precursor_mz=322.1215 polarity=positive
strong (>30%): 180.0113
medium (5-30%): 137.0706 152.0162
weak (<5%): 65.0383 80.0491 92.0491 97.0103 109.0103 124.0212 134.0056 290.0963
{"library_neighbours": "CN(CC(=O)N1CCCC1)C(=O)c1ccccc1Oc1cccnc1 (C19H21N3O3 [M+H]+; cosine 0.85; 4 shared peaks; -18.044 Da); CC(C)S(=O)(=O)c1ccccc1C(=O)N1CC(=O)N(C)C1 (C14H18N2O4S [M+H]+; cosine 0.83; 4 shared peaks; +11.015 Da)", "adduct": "[M+H]+", "candidate_formulas": "C13H21FNO5P (+0.3 ppm), C15H19N3O3S (-1.5 ppm), C15H16F5NO (-3.1 ppm), C17H20ClNO3 (+3.3 ppm), C15H22ClF2NS (+4.0 ppm); 27 CHNOPSFCl formulas within 5 ppm", "formula": "C15H19N3O3S", "fragments": "180.0113 C8H6NO2S+, 152.0162 C7H6NOS+, 137.0706 C7H9N2O+, 124.0212 C6H6NS+", "smiles": "COC(=O)c1c(NC(=O)c2c(C)nn(C)c2C)sc(C)c1C", "instrument": "Orbitrap ID-X", "collision_energy": "NCE 60"}
